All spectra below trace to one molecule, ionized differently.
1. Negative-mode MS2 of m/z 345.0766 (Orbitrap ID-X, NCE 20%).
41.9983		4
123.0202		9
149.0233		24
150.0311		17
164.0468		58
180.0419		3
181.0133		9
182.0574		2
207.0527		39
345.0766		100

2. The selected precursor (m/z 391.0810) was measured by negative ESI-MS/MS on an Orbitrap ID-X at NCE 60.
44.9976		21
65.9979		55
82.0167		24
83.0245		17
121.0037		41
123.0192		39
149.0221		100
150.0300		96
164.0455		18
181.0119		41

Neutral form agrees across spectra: 346.0839 from 345.0766 as [M-H]-, 346.0828 from 391.0810 as [M+HCOO]-.
Elemental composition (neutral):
C16H15ClN4O3
Key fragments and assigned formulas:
from the [M+HCOO]- precursor, 121.0037 C5HN2O2-
Compound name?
N-[2-(2-CHLOROPHENYL)ETHYL]-2-{3-METHYL-4-OXO-4H,5H-[1,2]OXAZOLO[5,4-D]PYRIMIDIN-5-YL}ACETAMIDE
SMILES:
C(C(=O)NCCc1ccccc1Cl)n1cnc2onc(C)c2c1=O
